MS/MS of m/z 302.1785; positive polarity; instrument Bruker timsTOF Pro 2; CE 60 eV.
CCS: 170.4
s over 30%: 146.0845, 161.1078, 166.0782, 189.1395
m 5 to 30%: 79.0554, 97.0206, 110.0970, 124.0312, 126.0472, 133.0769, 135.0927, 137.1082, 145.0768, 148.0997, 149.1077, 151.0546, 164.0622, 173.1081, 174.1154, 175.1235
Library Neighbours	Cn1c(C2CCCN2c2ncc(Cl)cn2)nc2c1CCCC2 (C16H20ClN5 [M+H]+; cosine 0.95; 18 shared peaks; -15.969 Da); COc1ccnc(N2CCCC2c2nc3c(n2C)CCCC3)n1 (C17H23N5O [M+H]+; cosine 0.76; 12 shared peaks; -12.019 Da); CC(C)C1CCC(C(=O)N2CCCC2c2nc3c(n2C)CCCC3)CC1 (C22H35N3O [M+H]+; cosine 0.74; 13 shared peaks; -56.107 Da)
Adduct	[M+H]+
Formula	C16H20FN5
Groups	pyrrolidine; imidazole; pyrimidine; aryl fluoride
Smiles	C1CCC(c2nc3c(n2C)CCCC3)N1c1ncc(F)cn1
